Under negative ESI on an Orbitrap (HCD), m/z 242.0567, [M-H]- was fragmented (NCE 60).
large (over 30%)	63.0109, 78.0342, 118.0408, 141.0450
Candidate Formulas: C9H13ClF3NO (+0.8 ppm), C8H13F3NO2P (+1.5 ppm), C12H9N3O3 (-1.7 ppm), C7H10ClN7O (+1.8 ppm), C7H18ClN3S2 (+3.7 ppm); 8 CHNOPSFCl formulas within 5 ppm
Formula: C12H9N3O3
Smiles: Cn1c(C(=O)O)cc2c(=O)n3ccccc3nc21
